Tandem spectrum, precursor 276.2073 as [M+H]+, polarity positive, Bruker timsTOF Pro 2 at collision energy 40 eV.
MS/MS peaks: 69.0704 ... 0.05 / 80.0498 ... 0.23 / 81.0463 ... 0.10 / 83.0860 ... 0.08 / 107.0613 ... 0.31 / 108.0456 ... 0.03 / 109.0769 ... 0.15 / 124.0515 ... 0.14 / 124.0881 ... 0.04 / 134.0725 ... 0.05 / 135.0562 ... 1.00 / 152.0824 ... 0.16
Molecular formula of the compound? C16H25N3O
Which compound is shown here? N-(2-butylcyclopentyl)-3-cyclopropyl-1H-pyrazole-4-carboxamide
Structure, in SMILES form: C1CCC(NC(=O)c2c[nH]nc2C2CC2)C1CCCC
